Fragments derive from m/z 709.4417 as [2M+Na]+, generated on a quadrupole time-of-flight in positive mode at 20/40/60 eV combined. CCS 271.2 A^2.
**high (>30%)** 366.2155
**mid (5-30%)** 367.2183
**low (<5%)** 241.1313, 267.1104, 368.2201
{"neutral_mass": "343.2260", "precursor_ion": "C40H58N6NaO4+", "fragments": "366.2155 C20H29N3NaO2+, 267.1104 C14H16N2NaO2+", "formula": "C20H29N3O2", "rdbe": "8", "groups": "amide, urea, benzene ring, pyrrolidine", "smiles": "O=C(NCCC(=O)N1CCCC1c1ccccc1)NC1CCCCC1"}
